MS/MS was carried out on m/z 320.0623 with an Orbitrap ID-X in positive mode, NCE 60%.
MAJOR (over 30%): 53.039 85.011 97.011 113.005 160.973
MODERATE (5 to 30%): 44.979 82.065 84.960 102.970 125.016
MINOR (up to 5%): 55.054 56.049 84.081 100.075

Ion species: [M+H]+
Top-ranked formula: C12H17NO5S2
Translate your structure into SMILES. C1(OCC(=O)O)CCN(S(=O)(=O)c2sccc2C)CC1
